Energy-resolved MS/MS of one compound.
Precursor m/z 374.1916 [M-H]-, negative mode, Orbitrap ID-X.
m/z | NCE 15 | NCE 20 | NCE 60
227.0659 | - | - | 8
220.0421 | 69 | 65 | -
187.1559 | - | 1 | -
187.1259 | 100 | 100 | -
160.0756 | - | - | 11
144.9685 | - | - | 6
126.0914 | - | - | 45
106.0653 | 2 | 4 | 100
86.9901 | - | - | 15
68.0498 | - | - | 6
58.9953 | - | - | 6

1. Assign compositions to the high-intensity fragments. 160.0756 C10H10NO-; 126.0914 C7H12NO-; 106.0653 C7H8N-; 86.9901 C3H3OS-
2. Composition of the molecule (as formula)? C20H29N3O2S
3. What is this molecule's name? 2-[3-butyl-2-(butylimino)-4-oxo-1,3-thiazolidin-5-yl]-N-(3-methylphenyl)acetamide
4. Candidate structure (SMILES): CCCCN=C1SC(CC(=O)Nc2cccc(C)c2)C(=O)N1CCCC
